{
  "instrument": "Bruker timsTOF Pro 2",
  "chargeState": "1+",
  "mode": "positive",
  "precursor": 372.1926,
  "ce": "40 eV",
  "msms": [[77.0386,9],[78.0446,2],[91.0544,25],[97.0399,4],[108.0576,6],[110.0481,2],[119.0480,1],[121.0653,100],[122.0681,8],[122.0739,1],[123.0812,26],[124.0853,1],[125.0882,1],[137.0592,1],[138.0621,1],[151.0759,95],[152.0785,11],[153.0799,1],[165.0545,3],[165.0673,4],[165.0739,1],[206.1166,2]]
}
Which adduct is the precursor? [M+H]+
Determine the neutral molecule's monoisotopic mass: 371.1845
Assigned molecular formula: C20H25N3O4
Formula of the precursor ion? C20H26N3O4+
Substructure-indicative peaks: 91.0544 = benzyl/tropylium; 77.0386 = phenyl
Present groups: amide, methoxy, benzene ring
Annotated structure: CCCn1nc(C(=O)N(Cc2cc(OC)ccc2OC)C2CC2)ccc1=O
So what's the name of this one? N-cyclopropyl-N-[(2,5-dimethoxyphenyl)methyl]-6-oxo-1-propyl-1,6-dihydropyridazine-3-carboxamide
